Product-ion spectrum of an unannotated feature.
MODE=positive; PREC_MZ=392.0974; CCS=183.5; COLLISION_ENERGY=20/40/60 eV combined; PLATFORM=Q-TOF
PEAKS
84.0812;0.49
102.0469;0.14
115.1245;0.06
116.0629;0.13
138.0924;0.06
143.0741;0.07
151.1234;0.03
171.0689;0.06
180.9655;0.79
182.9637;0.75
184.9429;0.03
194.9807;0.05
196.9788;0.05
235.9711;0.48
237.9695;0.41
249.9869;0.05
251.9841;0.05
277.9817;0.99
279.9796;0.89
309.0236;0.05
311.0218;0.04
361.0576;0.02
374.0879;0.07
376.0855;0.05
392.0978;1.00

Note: [M+H]+ assumed; M = 392.0974 - 1.0073 = 391.0901 Da.
The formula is C18H22BrN3O2 (+1.5 ppm, RDBE 9).
Major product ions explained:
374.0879 C18H21BrN3O+, loss of water (H2O)
277.9817 C12H9BrNO2+, loss of C6H14N2
235.9711 C10H7BrNO+, loss of C8H16N2O
171.0689 C11H9NO+, loss of C7H14BrN2O
143.0741 C10H9N+, loss of C8H14BrN2O2
138.0924 C8H12NO+, loss of C10H11BrN2O
84.0812 C5H10N+, loss of C13H13BrN2O2; tetrahydropyridinium (piperidine type)
Conclusion: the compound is CNC1CCCN(C(=O)CCc2ncc(-c3ccccc3Br)o2)C1, formula C18H22BrN3O2.
